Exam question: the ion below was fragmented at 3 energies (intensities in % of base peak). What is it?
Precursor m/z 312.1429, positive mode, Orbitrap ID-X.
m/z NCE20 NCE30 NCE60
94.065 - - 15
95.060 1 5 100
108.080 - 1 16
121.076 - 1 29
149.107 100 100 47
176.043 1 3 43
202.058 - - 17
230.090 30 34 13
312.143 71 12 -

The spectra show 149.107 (C9H13N2+) as the strongest signal at low energy, with 95.060 (C5H7N2+) taking its place at high energy.
adduct	[M+H]+
fragments	230.090 C10H11F3N3+, 202.058 C8H7F3N3+, 176.043 C6H5F3N3+, 149.107 C9H13N2+, 121.076 C7H9N2+, 108.080 C7H10N+, 95.060 C5H7N2+, 94.065 C6H8N+
formula	C14H16F3N5
smiles	Cn1cc(C2CCCCN2c2cc(C(F)(F)F)ncn2)cn1
